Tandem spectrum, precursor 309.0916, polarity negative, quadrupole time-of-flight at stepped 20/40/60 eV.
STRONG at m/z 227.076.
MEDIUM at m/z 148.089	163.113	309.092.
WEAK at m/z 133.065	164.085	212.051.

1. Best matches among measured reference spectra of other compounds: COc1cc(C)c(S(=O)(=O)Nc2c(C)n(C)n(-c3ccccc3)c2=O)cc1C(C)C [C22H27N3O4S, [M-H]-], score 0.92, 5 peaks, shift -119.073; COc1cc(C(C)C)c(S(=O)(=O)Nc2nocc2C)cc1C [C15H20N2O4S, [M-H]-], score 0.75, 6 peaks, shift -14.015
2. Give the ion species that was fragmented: [M-H]-
3. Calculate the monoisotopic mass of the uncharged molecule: 310.0987
4. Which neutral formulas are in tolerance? C14H18N2O4S (+0.5 ppm), C13H16FN4O2P (-2.0 ppm), C12H20FO6P (+2.3 ppm), C11H17ClF2N4O2 (-6.2 ppm), C7H18F3N4O4P (-9.4 ppm); 57 CHNOPSFCl formulas within 10 ppm
5. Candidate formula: C14H18N2O4S
6. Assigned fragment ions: 227.076 C11H15O3S-, 163.113 C11H15O-, 148.089 C10H12O-
7. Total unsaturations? 7
8. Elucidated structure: c1(NS(=O)(=O)c2cc(C(C)C)c(OC)cc2C)ccon1
